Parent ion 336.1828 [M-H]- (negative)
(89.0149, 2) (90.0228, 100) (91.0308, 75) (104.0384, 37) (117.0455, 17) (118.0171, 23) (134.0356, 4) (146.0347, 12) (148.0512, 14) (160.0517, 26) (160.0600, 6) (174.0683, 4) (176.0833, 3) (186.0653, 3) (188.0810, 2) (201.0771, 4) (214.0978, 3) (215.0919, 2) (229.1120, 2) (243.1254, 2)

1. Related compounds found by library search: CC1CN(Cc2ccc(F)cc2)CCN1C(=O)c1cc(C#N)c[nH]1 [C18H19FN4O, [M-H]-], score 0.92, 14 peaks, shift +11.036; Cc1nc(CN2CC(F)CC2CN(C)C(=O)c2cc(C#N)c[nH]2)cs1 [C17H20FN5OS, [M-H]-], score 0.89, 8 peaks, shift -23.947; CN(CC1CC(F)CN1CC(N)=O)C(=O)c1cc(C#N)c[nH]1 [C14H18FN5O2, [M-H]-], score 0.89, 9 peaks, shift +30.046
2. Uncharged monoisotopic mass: 337.1903
3. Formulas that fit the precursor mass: C19H23N5O (-0.5 ppm), C11H25ClFN9 (-1.4 ppm), C16H29F2NO2S (+4.1 ppm); 21 CHNOPSFCl formulas within 10 ppm
4. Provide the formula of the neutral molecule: C19H23N5O
5. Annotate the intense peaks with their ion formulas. 104.0384 C6H4N2-, 91.0308 C5H3N2-, 90.0228 C5H2N2-
6. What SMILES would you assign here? CN(Cc1ccccn1)C1CCCN(C(=O)c2cc(C#N)c[nH]2)CC1
7. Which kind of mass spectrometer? Bruker timsTOF Pro 2
8. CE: 60 eV
9. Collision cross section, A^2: 181.7
